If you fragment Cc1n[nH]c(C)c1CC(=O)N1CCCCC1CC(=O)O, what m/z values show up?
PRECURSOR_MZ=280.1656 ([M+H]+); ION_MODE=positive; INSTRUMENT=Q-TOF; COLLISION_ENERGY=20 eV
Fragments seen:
large (> 30 %):
280.166 [C14H22N3O3+] 144.102 [C7H14NO2+]
medium (5–30 %):
262.155 [C14H20N3O2+] 220.145 [C12H18N3O+] 109.076 [C6H9N2+] 84.081 [C5H10N+]
small (≤ 5 %):
155.082 137.071 [C7H9N2O+]
